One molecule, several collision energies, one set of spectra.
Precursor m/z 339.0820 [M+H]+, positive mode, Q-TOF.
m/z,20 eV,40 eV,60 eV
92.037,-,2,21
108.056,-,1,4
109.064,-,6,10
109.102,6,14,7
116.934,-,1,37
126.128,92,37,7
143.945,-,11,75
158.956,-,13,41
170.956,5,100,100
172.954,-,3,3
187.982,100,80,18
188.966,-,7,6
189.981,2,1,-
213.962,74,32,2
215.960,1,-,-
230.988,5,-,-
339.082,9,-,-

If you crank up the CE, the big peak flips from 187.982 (C5H7BrN3+) to 170.956 (C5H4BrN2+).
Question: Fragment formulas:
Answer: 213.962 C6H5BrN3O+; 187.982 C5H7BrN3+; 170.956 C5H4BrN2+; 158.956 C4H4BrN2+; 126.128 C8H16N+; 109.102 C8H13+; 92.037 C5H4N2+
Question: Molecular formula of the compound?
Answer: C14H19BrN4O
Question: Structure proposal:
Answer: O=C(NCc1ncc(Br)cn1)NC1CC12CCCCC2
